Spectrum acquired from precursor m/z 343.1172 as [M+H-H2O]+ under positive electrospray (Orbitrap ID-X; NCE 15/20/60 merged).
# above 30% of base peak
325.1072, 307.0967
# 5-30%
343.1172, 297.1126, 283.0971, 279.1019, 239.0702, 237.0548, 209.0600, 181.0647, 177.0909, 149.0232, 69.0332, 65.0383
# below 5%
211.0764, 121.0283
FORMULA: C19H20O7
RDBE: 10
CLASS: Tetralins
GROUPS: ketone; phenol; alcohol; benzene ring; epoxide
SMILES: OC12CC(C)CC(=O)C1C13OC1(C(O)C2)C(O)c1c(O)cccc1C3=O
